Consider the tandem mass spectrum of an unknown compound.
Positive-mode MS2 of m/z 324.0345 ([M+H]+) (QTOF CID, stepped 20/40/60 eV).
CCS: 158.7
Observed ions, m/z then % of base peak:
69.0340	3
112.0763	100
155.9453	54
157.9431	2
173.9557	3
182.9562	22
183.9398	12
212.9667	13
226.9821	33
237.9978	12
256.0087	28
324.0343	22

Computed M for [M+H]+: 324.0345 - 1.0073 = 323.0272
Allowing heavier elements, C13H14BrN3O2 fits at +0.9 ppm (RDBE 8).
Here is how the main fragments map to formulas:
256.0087 C9H11BrN3O+, loss of C4H4O
226.9821 C8H8BrN2O+, loss of C5H7NO
182.9562 C6H4BrN2+, loss of C7H11NO2
155.9453 C5H3BrN+, loss of C8H12N2O2
112.0763 C6H10NO+, loss of C7H5BrN2O
Proposed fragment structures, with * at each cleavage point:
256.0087 *N1CCN(C(=O)c2ncccc2Br)C1
155.9453 *c1ncccc1Br
Verdict: C1CN(C(=O)c2ncccc2Br)CN1C(=O)C1CC1 (formula C13H14BrN3O2).
